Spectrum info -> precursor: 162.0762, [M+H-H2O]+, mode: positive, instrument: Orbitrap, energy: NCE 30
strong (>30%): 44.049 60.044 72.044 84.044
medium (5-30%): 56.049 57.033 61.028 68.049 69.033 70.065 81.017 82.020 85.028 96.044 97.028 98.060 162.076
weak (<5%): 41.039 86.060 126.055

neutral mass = 179.0794
candidate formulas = C6H13NO5 (+0.6 ppm), C7H17NS2 (-4.2 ppm)
formula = C6H13NO5
precursor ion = C6H12NO4+
class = Organooxygen compounds / Carbohydrates and carbohydrate conjugates
np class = Carbohydrates; Aminosugars and aminoglycosides
smiles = NC(C=O)C(O)C(O)C(O)CO
reported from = Escherichia coli
